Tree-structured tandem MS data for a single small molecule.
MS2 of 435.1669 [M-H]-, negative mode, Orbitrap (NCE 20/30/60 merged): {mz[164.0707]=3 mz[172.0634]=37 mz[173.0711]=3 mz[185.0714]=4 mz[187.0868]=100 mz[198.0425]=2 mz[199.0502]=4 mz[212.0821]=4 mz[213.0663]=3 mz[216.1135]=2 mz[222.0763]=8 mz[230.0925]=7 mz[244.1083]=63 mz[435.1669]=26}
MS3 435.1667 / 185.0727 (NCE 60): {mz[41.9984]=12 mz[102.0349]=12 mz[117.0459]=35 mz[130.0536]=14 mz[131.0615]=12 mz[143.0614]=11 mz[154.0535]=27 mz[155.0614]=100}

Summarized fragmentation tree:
C23H23N4O5-, minus C12H14N2O4 gives C11H9N2O-
- Assigned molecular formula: C23H24N4O5
- Deduced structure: CCOC(=O)c1cccc(NC(=O)Cn2c(=O)c(CCC(=O)NC)nc3ccccc32)c1
- Which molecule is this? ETHYL 3-(2-{3-[2-(METHYLCARBAMOYL)ETHYL]-2-OXO-1,2-DIHYDROQUINOXALIN-1-YL}ACETAMIDO)BENZOATE
